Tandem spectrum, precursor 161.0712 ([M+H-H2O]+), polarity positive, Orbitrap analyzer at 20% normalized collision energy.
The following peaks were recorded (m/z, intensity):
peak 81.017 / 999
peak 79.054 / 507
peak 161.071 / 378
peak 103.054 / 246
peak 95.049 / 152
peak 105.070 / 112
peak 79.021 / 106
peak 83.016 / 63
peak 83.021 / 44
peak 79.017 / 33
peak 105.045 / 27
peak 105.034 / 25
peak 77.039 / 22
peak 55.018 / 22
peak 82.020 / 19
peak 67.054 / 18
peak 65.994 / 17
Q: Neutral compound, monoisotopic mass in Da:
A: 178.0742
Q: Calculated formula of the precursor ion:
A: C9H9N2O+
Q: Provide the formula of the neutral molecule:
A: C9H10N2O2
Q: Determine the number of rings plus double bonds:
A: 6
Q: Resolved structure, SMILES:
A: O=C(O)c1cc2n(n1)CC1(CC1)C2
